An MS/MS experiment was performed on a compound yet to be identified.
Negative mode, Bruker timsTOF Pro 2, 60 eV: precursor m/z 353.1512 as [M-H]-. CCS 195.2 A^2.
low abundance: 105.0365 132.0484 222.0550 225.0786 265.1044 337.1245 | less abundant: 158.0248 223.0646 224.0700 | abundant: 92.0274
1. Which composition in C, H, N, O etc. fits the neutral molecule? C20H22N2O4
2. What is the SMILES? COc1cccc(C(=O)Nc2ccc(CC(=O)N3CCOCC3)cc2)c1
3. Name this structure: 3-methoxy-N-{4-[2-(morpholin-4-yl)-2-oxoethyl]phenyl}benzamide
